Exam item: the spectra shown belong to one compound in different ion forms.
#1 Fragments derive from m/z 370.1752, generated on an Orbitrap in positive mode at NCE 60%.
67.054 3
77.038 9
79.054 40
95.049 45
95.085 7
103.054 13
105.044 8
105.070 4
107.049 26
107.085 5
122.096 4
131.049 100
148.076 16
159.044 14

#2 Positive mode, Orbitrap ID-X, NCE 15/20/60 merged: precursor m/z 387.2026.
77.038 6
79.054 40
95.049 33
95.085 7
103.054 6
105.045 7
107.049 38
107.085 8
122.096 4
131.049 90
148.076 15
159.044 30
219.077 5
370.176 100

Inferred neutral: 369.1679 from 370.1752 as [M+H]+; 369.1688 from 387.2026 as [M+NH4]+
- Write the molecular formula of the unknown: C20H23N3O4
- Interpreted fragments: from the [M+H]+ precursor, 148.076 C9H10NO+, 131.049 C9H7O+, 107.049 C7H7O+, 95.049 C6H7O+, 79.054 C6H7+
- Translate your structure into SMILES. N#CC1(CCCN2C(=O)NC3(CCOc4ccccc43)C2=O)CCOCC1
